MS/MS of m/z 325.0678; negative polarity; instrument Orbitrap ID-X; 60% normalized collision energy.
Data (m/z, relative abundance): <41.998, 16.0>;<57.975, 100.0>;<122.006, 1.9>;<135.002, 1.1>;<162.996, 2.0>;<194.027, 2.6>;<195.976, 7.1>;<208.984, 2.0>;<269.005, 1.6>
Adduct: [M-H]-
Formula: C14H18N2O3S2
Name: ethyl 2-(butylsulfanyl)-5-methyl-4-oxo-3,4-dihydrothieno[2,3-d]pyrimidine-6-carboxylate
Smiles: S(CCCC)c1nc2sc(C(=O)OCC)c(C)c2c(=O)[nH]1
